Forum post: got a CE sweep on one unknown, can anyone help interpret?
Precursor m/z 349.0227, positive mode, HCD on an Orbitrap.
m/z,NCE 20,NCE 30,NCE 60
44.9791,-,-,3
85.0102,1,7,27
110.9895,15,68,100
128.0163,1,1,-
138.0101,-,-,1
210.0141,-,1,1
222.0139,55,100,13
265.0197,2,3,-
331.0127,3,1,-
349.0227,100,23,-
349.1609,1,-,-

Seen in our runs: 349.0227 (C16H14ClN2OS2+) tops the low-energy scan, 110.9895 (C5H3OS+) tops the high-energy scan.
Which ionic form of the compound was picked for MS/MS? [M+H]+
Major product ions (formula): 222.0139 C11H9ClNS+; 110.9895 C5H3OS+; 85.0102 C4H5S+
Which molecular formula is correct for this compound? C16H13ClN2OS2
Propose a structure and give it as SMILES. O=C(NCCc1csc(-c2ccc(Cl)cc2)n1)c1cccs1
Annotated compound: N-{2-[2-(4-chlorophenyl)-1,3-thiazol-4-yl]ethyl}thiophene-2-carboxamide
